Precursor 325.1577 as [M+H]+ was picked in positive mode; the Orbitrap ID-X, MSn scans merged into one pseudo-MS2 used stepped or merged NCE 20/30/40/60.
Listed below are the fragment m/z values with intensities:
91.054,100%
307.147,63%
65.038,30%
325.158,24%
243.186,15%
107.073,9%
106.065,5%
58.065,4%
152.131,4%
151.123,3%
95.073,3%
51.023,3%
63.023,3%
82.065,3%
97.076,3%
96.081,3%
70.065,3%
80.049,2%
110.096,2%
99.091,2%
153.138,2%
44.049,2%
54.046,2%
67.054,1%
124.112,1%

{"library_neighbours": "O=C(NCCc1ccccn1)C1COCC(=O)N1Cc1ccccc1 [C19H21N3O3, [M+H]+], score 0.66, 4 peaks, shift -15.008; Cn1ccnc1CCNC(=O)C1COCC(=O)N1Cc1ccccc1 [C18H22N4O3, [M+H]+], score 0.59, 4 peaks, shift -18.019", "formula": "C16H24N2O3S", "fragments": "307.147 C16H23N2O2S+; 107.073 C7H9N+; 106.065 C7H8N+; 91.054 C7H7+; 65.038 C5H5+", "groups": "alcohol; tertiary amine; sulfonamide; benzene ring; piperazine", "smiles": "O=S(=O)(Cc1ccccc1)N1CCN(CC(O)C2CC2)CC1"}
